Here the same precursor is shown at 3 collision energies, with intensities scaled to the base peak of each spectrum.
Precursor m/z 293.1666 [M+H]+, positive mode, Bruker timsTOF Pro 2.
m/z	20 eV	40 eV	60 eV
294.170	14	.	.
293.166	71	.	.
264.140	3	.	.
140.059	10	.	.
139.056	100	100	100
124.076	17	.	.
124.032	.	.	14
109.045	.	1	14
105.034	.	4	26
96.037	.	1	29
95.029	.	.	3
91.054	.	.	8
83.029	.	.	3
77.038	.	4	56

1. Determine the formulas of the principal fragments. 139.056 C8H8FO+, 124.076 C7H10NO+, 124.032 C7H5FO+, 109.045 C7H6F+, 105.034 C7H5O+, 96.037 C6H5F+, 77.038 C6H5+
2. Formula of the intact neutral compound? C16H21FN2O2
3. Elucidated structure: COc1ccc(CN(C)C(=O)C2CC3CNCC32)cc1F
